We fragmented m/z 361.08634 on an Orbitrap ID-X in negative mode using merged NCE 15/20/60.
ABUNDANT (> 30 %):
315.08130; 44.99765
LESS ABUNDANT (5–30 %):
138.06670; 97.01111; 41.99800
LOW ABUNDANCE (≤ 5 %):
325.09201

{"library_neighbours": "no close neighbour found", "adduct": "[M+HCOO]-", "candidate_formulas": "C16H16N2O3S (-0.1 ppm), C9H22ClN4O2PS (-2.6 ppm), C10H22Cl2N4OS (-3.2 ppm), C11H11F3N6O2 (-4.5 ppm), C9H13FN8O2S (+4.8 ppm); 33 CHNOPSFCl formulas within 5 ppm", "formula": "C16H16N2O3S", "fragments": "315.08130 C16H15N2O3S-, 97.01111 C5H5S-, 41.99800 CNO-", "diagnostic_ions": "41.99800 = cyanate", "rdbe": "10", "smiles": "o1c(CNC(=O)c2cc(C)cs2)ccc1-c1c(C)noc1C"}
